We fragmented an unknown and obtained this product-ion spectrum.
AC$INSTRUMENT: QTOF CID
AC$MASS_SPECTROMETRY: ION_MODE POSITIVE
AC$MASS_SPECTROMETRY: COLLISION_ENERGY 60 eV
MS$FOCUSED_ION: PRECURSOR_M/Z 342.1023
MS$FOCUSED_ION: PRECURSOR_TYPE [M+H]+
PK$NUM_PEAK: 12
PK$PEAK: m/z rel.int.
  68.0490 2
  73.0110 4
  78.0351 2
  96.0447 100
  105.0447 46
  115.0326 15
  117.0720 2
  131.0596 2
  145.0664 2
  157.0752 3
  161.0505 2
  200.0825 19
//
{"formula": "C16H15N5O2S", "groups": "amide, pyridine, thiazole, pyrimidine", "smiles": "O=C(Cc1c(C)nc(-c2ccccn2)[nH]c1=O)Nc1ncc(C)s1"}
